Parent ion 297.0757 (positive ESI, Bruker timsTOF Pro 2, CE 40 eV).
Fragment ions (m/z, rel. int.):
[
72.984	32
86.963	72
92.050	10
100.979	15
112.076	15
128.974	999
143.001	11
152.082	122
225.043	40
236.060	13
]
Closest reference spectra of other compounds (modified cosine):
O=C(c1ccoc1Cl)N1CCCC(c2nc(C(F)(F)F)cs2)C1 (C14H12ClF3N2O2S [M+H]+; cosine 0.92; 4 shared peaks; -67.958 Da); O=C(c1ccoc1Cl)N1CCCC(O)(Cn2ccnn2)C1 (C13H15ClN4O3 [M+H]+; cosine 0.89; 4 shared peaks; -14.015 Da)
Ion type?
[M+H]+
Which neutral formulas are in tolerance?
C12H13ClN4O3 (+2.7 ppm), C10H18ClN2O4P (-2.9 ppm), C9H17Cl2F3N2O (+4.8 ppm), C7H14Cl2N8O (+5.6 ppm); 57 CHNOPSFCl formulas within 10 ppm
Formula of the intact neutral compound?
C12H13ClN4O3
Give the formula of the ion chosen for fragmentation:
C12H14ClN4O3+
Identify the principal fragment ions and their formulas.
152.082 C7H10N3O+, 128.974 C5H2ClO2+, 72.984 C3H2Cl+
Output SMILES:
Nc1nnc(C2CCCN(C(=O)c3ccoc3Cl)C2)o1
What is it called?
5-[1-(2-chlorofuran-3-carbonyl)piperidin-3-yl]-1,3,4-oxadiazol-2-amine
